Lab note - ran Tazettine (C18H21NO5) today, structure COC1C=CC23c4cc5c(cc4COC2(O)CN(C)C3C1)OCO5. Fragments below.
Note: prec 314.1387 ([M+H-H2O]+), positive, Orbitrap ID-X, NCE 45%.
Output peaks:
**Medium [5-30%]** 120.081 [C8H10N+] 153.070 211.076 [C14H11O2+] 224.108 [C15H14NO+] 238.087 [C15H12NO2+] 271.121 [C16H17NO3+]
**Strong [above 30% of base peak]** 181.065 [C13H9O+] 240.102 [C15H14NO2+]
